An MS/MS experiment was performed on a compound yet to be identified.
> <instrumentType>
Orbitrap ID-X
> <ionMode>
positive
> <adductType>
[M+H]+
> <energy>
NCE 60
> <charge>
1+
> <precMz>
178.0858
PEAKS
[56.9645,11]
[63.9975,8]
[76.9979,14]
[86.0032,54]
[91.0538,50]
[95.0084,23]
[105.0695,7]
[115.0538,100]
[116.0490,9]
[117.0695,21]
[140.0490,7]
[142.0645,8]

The [M+H]+ assignment implies a neutral mass of 178.0858 - 1.0073 = 177.0785 Da.
My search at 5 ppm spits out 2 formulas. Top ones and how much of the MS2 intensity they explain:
C5H12ClN5 +2.3 ppm, 0%
C10H11NO2 -2.6 ppm, 60%
The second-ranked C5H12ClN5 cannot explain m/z 115.0538, whereas C10H11NO2 assigns it as C9H7+.
Preferred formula C10H11NO2 -- -2.6 ppm, RDBE 6, strongest fragment support.
The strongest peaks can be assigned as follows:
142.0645 C10H8N+, loss of two waters (H4O2)
117.0695 C9H9+, loss of CH3NO2
116.0490 C8H6N+, loss of C2H6O2
115.0538 C9H7+, loss of CH5NO2
91.0538 C7H7+, loss of C3H5NO2; benzyl/tropylium
It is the C10H11NO2 compound drawn as O=C(O)c1cccc2c1CCNC2.
